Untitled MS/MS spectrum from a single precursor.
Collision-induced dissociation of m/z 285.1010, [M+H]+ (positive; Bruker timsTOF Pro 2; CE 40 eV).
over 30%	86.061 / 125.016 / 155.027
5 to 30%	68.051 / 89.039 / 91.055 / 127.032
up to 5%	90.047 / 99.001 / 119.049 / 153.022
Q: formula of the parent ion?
C13H18ClN2O3+
Top-ranked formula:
C13H17ClN2O3
Degrees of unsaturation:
6
Report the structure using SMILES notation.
COc1ccc(Cl)cc1CNC(=O)C1CC(O)CN1
